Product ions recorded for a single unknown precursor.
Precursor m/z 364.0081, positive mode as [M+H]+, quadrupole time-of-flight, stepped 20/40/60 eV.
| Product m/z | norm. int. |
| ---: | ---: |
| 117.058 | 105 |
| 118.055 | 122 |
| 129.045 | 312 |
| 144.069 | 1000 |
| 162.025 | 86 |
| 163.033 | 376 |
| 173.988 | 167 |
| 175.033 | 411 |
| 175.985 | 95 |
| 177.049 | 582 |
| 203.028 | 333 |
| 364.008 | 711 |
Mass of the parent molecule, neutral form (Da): 363.0000
What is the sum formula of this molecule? C16H11Cl2N3OS
Resolved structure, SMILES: O=C(CSc1ncnc2ccccc12)Nc1c(Cl)cccc1Cl
